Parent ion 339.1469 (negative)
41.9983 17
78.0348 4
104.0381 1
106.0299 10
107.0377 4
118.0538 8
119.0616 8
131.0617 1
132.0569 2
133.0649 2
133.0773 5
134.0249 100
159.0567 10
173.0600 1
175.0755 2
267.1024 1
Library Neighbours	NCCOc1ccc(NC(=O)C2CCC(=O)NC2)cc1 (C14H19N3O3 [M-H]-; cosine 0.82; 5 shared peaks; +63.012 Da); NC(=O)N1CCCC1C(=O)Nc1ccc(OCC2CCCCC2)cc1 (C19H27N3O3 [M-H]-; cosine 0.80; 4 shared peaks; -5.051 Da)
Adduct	[M-H]-
Formula	C18H20N4O3
Diagnostic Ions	41.9983 = cyanate
Groups	amide; methoxy; benzene ring
Name	2-[2,5-dimethyl-3-(5-methyl-1,3,4-oxadiazol-2-yl)-1H-pyrrol-1-yl]-N-(4-methoxyphenyl)acetamide
Smiles	COc1ccc(NC(=O)Cn2c(C)cc(-c3nnc(C)o3)c2C)cc1
Instrument	Orbitrap ID-X
Collision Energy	NCE 60
